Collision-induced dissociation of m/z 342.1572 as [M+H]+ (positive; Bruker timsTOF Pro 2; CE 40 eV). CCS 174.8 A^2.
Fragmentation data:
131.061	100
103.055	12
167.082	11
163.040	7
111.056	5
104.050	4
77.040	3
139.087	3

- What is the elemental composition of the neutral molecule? C17H19N5O3
- Connectivity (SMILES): Cn1cc(OC2COCC2NC(=O)Cn2ncc3ccccc32)cn1
- Compound: 2-(1H-indazol-1-yl)-N-[(3S,4S)-4-[(1-methyl-1H-pyrazol-4-yl)oxy]oxolan-3-yl]acetamide
